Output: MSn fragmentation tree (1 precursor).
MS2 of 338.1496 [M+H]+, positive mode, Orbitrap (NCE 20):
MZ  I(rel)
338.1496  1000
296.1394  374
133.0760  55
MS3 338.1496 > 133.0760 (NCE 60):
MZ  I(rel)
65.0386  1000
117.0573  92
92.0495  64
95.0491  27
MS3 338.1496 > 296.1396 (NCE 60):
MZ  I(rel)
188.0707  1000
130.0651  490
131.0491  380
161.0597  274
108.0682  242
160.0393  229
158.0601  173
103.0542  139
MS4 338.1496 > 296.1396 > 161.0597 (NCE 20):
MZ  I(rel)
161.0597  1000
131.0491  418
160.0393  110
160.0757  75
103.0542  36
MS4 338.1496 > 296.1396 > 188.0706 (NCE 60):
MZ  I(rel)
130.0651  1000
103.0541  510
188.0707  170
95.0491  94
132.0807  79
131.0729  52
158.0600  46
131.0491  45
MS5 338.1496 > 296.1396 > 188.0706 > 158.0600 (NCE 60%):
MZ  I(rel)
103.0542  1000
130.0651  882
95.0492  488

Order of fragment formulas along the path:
C19H20N3O3+ -(C11H11NO3)-> C8H9N2+
C19H20N3O3+ -(C2H2O)-> C17H18N3O2+ -(C7H9N3)-> C10H9O2+
C19H20N3O3+ -(C2H2O)-> C17H18N3O2+ -(C6H8N2)-> C11H10NO2+ -(CH2O)-> C10H8NO+
1. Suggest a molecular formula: C19H19N3O3
2. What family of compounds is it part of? Organoheterocyclic compounds / Benzodiazepines
3. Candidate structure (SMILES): CC(=O)N1N=C(c2ccc(N)cc2)c2cc3c(cc2CC1C)OCO3
4. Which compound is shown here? Talampanel
